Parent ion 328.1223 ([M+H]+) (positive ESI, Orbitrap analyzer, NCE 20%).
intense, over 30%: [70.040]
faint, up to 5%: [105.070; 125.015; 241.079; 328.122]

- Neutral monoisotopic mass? 327.1138
- Determine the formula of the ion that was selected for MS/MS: C18H19ClN3O+
- Annotate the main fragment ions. 70.040 C2H4N3+
- Proposed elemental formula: C18H18ClN3O
- Unsaturation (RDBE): 11
- What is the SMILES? CC(O)(c1ccccc1)C(Cc1ccc(Cl)cc1)n1cncn1
- Structure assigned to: Brassinazole
